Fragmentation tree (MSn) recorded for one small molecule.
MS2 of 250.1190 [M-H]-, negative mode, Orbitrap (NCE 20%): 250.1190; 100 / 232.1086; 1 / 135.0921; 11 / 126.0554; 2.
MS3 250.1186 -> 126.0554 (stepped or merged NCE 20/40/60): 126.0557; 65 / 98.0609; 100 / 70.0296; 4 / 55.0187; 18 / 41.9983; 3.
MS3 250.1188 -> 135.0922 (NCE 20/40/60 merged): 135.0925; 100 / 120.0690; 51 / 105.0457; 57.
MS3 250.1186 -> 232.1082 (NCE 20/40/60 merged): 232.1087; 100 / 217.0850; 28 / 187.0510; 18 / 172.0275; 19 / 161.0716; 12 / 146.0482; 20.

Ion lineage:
C12H16N3O3- -(C6H8N2O)-> C6H8NO2-
C12H16N3O3- -(C4H5NO3)-> C8H11N2-
C12H16N3O3- -(H2O)-> C12H14N3O2-
FORMULA	C12H17N3O3
SMILES	CCN1C(=O)CC(C(=O)O)C1c1cnn(C)c1C
